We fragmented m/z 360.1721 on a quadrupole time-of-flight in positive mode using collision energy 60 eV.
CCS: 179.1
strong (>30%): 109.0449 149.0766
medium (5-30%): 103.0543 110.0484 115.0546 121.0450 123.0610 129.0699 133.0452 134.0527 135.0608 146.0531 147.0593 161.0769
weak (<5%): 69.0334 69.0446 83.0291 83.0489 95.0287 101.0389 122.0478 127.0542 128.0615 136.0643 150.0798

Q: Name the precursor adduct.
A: [M+H]+
Q: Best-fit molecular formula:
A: C19H22FN3O3
Q: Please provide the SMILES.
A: O=C(NC1CC(O)C1n1cccn1)C1(c2cccc(F)c2)CCOCC1
